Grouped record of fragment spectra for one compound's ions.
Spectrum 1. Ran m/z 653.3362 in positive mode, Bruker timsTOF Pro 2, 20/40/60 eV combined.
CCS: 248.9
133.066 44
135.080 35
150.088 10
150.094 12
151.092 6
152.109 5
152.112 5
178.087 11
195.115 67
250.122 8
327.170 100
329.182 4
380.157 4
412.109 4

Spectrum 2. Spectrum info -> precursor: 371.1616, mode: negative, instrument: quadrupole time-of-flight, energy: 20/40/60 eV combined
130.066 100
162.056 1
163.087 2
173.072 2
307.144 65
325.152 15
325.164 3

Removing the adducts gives 326.1645 from 653.3362 as [2M+H]+; 326.1634 from 371.1616 as [M+HCOO]-.
{"formula": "C19H22N2O3", "fragments": "from the [2M+H]+ precursor, 152.109 C9H14NO+; 150.094 C9H12NO+; 133.066 C9H9O+", "smiles": "COc1cccc(CCNC(=O)NC2c3ccccc3CC2O)c1"}
